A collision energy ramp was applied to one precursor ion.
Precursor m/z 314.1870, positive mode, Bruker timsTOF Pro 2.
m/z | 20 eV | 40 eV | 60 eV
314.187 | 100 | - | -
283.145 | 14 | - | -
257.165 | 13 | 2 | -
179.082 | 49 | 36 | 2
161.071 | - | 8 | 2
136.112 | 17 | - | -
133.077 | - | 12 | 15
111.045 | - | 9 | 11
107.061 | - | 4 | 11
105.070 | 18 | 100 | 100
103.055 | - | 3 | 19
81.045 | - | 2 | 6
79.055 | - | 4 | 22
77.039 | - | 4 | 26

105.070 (C8H9+) becomes the base peak at high energy, while 314.187 (C18H24N3O2+) holds that role at low energy.
Q: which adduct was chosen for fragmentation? [M+H]+
What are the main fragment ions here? 283.145 C17H19N2O2+; 179.082 C9H11N2O2+; 136.112 C9H14N+; 133.077 C8H9N2+; 111.045 C6H7O2+; 107.061 C6H7N2+; 105.070 C8H9+; 103.055 C8H7+
Composition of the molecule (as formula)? C18H23N3O2
Give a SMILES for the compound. Cc1ccccc1CN(C)C(=O)C1CCCOC1c1ncc[nH]1
Identity: (2R,3R)-2-(1H-imidazol-2-yl)-N-methyl-N-[(2-methylphenyl)methyl]oxane-3-carboxamide
